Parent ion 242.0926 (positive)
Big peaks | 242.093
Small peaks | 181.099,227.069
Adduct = [M+H]+
Neutral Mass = 241.0851
Candidate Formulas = C13H11N3O2 (+0.8 ppm), C8H14F3N3S (-3.0 ppm), C7H17Cl2N5 (-3.2 ppm), C10H15ClF3N (+3.4 ppm); 7 CHNOPSFCl formulas within 5 ppm
Formula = C13H11N3O2
Precursor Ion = C13H12N3O2+
Fragments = 227.069 C12H9N3O2+
Instrument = Orbitrap ID-X
Collision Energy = NCE 20%
